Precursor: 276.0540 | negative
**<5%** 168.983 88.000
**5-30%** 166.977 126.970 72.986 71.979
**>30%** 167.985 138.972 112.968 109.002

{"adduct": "[M-H]-", "neutral_mass": "277.0609", "formula": "C9H10F3N5S", "precursor_ion": "C9H9F3N5S-", "fragments": "167.985 C3HF3N3S-", "smiles": "n1nc(C(F)(F)F)sc1NCc1cnn(C)c1C", "instrument": "Bruker timsTOF Pro 2", "collision_energy": "40 eV", "ccs": "157.6"}
